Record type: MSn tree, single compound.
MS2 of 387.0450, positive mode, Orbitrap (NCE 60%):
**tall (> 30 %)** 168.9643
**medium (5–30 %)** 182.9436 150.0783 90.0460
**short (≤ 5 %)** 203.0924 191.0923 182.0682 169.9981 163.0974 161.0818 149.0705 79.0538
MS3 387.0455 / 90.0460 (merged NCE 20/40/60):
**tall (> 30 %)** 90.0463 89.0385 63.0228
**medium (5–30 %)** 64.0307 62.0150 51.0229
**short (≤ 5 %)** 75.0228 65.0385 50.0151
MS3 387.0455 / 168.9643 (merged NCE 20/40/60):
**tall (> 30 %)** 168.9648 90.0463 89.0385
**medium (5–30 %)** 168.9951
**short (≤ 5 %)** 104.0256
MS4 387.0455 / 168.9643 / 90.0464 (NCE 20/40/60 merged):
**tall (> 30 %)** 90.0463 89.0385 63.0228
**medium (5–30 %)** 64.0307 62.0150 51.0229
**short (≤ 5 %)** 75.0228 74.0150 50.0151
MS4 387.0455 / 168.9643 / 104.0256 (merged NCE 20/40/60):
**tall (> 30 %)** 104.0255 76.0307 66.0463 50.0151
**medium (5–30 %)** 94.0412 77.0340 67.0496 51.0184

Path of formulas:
C17H16BrN4O2+, minus C10H10BrN4O2 gives C7H6+
C17H16BrN4O2+, minus C10H10N4O2 gives C7H6Br+, minus Br gives C7H6+
Question: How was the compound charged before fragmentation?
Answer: [M+H]+
Question: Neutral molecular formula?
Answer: C17H15BrN4O2
Question: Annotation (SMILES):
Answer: O=C(Cn1c2c(c(=O)n3ncnc13)CCCC2)c1ccc(Br)cc1
